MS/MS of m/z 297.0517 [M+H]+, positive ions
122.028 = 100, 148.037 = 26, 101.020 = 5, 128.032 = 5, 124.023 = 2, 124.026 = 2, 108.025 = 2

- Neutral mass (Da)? 296.0442
- Give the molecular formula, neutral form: C10H11F3N2O3S
- Write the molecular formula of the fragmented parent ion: C10H12F3N2O3S+
- What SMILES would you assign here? CCS(=O)(=O)NCC(=O)Nc1ccc(F)c(F)c1F
- Which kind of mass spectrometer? Bruker timsTOF Pro 2
- CE: stepped 20/40/60 eV
- Collision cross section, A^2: 159.5
